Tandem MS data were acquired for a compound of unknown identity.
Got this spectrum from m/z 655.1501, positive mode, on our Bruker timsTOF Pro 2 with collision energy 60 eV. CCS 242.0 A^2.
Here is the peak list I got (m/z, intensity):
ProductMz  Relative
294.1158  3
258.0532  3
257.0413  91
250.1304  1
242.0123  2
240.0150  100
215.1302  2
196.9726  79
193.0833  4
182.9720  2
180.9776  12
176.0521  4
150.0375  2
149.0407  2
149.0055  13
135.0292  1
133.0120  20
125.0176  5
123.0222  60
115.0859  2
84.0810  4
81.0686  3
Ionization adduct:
[2M+H]+
What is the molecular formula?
C13H17N3O3S2
Any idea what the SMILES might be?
CCNC(=O)NCCNS(=O)(=O)c1csc2ccccc12
